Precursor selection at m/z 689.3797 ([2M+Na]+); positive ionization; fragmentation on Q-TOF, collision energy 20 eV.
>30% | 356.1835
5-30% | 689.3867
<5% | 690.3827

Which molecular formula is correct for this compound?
C19H27NO4
PRECURSOR_FORMULA:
C38H54N2NaO8+
